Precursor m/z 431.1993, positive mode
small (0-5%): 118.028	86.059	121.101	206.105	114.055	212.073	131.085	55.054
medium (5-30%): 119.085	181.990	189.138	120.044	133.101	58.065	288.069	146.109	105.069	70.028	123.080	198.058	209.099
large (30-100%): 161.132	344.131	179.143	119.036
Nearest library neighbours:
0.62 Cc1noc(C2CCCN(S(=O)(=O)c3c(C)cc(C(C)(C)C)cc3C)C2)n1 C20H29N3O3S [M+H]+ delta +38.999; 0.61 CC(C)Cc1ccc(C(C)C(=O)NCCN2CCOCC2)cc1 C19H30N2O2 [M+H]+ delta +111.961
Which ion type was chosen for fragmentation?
[M+H]+
Which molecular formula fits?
C23H30N2O4S
So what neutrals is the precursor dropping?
C4H9NO (morpholine) to 344.131
Can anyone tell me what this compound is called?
5-tert-butyl-2,3-dimethyl-N-[4-(4-morpholinylcarbonyl)phenyl]benzenesulfonamide
Best-matching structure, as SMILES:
Cc1cc(C(C)(C)C)cc(S(=O)(=O)Nc2ccc(C(=O)N3CCOCC3)cc2)c1C
MS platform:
Orbitrap ID-X
CE:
NCE 60%
